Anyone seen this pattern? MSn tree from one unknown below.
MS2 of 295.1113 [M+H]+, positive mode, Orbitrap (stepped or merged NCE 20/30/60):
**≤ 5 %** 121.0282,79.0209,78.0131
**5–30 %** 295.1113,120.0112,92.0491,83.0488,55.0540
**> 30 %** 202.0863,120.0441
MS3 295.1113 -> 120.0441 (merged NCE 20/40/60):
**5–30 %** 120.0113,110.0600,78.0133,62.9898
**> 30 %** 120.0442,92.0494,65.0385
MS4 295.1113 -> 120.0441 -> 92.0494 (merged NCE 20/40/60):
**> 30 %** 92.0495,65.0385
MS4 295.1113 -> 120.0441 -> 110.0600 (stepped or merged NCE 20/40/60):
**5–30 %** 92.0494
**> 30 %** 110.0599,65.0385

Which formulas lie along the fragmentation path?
C14H19N2O3S+ -(C7H13NO2S)-> C7H6NO+ -(CO)-> C6H6N+
What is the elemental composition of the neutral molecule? C14H18N2O3S. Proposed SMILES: CC1CC1C(=O)Nc1ccc(C(=O)N=S(C)(C)=O)cc1. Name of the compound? N-[dimethyl(oxo)-lambda6-sulfanylidene]-4-(2-methylcyclopropaneamido)benzamide.
